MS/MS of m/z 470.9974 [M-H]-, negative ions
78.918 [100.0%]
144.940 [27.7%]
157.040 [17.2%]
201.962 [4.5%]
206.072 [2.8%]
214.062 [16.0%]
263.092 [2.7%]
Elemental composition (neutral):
C19H14BrClN6O2
Identify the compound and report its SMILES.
O=C(NC)c1cc(C#N)cc(C)c1NC(=O)c1cc(Br)nn1-c1ncccc1Cl
Q: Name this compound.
Cyantraniliprole
MS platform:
Orbitrap ID-X
Collision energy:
NCE 60%
